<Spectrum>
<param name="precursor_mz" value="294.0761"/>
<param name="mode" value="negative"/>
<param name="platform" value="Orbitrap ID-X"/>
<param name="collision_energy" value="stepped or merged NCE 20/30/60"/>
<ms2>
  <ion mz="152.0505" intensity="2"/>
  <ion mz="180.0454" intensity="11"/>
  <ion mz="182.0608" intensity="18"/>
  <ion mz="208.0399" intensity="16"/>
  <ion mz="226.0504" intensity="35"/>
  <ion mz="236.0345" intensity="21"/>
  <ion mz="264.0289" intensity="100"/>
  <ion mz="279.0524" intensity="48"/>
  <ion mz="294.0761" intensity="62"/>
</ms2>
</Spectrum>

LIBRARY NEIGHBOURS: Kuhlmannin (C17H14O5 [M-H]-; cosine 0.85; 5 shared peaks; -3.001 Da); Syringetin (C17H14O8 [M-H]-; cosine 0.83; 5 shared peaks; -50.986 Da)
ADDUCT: [M-H]-
NEUTRAL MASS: 295.0845
FORMULA: C17H13NO4
PRECURSOR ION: C17H12NO4-
NEUTRAL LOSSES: CH3 (a methyl radical) to 279.0524
CLASS: Aristolactams
NP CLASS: Alkaloids; Tyrosine alkaloids; Aporphine alkaloids
SMILES: COc1c(OC)c(O)c2c3c(cc4ccccc42)NC(=O)c13
NAME: Piperolactam D
